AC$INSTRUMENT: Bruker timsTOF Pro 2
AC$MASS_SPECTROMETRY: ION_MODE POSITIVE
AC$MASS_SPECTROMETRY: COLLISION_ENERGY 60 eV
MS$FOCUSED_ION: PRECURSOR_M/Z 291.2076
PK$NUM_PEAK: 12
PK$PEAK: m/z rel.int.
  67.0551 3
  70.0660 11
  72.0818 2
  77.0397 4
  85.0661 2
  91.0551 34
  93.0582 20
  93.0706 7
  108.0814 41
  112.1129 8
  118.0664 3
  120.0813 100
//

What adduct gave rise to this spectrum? [M+H]+. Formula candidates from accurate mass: C14H27FN2O3 (-0.9 ppm), C17H26N2O2 (+3.1 ppm), C12H24F2N6 (-9.4 ppm); 9 CHNOPSFCl formulas within 10 ppm. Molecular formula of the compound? C17H26N2O2. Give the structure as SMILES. Cc1ccc(NC(=O)CN(C(C)C)C2CCOCC2)cc1.
